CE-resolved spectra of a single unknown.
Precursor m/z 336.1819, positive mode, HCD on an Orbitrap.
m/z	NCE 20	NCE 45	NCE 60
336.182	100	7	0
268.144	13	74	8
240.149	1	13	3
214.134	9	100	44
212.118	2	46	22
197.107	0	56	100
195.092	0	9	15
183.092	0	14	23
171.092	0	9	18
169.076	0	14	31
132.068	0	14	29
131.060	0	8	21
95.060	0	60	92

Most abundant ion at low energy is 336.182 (C19H22N5O+); at high energy it is 197.107 (C13H13N2+).
What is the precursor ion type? [M+H]+
Which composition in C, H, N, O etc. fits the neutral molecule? C19H21N5O
Suggested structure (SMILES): CC(C(=O)N1CCC(c2ccc3cccnc3n2)CC1)n1cccn1
